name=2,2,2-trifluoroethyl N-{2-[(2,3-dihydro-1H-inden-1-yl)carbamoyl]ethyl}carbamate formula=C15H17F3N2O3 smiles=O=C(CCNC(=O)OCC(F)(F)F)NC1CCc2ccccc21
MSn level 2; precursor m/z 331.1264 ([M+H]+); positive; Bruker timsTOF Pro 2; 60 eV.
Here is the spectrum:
below 5%:
70.0280 [C3H4NO+]	156.0271 [C4H5F3NO2+]
5-30%:
83.0105 [C2H2F3+]	92.0304 [C3H4F2N+]
above 30% of base peak:
91.0545 [C7H7+]	115.0546 [C9H7+]	117.0702 [C9H9+]
Collision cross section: 177.2
